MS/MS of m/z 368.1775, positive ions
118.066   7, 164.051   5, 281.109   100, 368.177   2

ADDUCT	[M+H]+
NEUTRAL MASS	367.1696
FORMULA	C21H22FN3O2
FRAGMENTS	281.109 C17H14FN2O+, 164.051 C9H7FNO+
SMILES	Fc1ccc(-c2cnc(CNc3ccccc3CN3CCOCC3)o2)cc1
INSTRUMENT	Bruker timsTOF Pro 2
COLLISION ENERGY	20 eV
CCS	188.3
